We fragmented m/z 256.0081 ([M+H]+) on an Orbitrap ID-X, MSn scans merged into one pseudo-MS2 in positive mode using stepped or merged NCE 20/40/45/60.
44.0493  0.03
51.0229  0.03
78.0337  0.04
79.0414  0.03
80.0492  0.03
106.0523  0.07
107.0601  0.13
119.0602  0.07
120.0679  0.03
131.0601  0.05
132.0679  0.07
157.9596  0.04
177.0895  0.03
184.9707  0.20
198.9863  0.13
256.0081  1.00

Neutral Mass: 255.0007
Formula: C9H10BrN3O
Smiles: O=C1CN(c2cncc(Br)c2)CCN1
